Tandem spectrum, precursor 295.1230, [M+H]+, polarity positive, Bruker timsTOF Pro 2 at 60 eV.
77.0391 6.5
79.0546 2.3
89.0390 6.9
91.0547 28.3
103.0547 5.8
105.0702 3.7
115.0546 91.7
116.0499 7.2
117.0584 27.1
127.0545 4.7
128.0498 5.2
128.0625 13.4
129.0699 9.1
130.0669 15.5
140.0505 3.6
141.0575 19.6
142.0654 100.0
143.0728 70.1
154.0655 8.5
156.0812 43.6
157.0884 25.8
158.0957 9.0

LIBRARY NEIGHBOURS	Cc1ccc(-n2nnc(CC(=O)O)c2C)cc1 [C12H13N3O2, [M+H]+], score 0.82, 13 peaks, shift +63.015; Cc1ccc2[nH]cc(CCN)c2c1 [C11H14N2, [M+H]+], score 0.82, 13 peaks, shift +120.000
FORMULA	C13H18N4O2S
PRECURSOR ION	C13H19N4O2S+
FRAGMENTS	91.0547 C7H7+, 89.0390 C7H5+, 77.0391 C6H5+
GROUPS	sulfonamide; benzene ring
SMILES	CCS(=O)(=O)NCc1cn(-c2c(C)cccc2C)nn1
